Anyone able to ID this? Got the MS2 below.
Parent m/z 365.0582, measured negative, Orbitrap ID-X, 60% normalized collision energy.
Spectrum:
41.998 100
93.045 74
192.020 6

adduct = [M+Cl]-
neutral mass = 330.0884
precursor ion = C16H15Cl2N4O2-
fragments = 41.998 CNO-
formula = C16H15ClN4O2
smiles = O=C(Nc1cccnc1)NC1CC(=O)N(c2ccc(Cl)cc2)C1
